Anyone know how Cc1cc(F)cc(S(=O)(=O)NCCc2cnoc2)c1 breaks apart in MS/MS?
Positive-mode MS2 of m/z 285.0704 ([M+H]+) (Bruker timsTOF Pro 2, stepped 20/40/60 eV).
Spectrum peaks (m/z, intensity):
109.045 100 = C7H6F+ | 112.063 43 = C5H8N2O+ | 83.029 35 | 111.055 26 = C5H7N2O+ | 83.061 19 = C4H7N2+ | 173.007 19 = C7H6FO2S+ | 95.060 18 = C5H7N2+ | 285.070 16 = C12H14FN2O3S+ | 96.044 9 = C5H6NO+ | 89.039 4 = C7H5+ | 137.050 3 | 68.050 3 = C4H6N+
